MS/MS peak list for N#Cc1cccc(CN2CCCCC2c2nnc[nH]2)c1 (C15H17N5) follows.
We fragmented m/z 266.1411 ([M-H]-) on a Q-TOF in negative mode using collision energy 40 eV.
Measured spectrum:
80.0505/12[C5H6N-] 81.0325/70[C3H3N3-] 82.0399/20[C3H4N3-] 94.0407/100[C4H4N3-] 102.0349/89[C7H4N-] 107.0488/12[C5H5N3-] 110.0616/11[C4H6N4-] 116.0487/63[C8H6N-] 121.0512/22[C5H5N4-] 121.0642/13[C6H7N3-] 122.0712/11[C6H8N3-] 136.0890/13[C7H10N3-] 141.0466/11[C9H5N2-] 149.0835/24[C7H9N4-] 163.0989/38[C8H11N4-] 266.1376/11
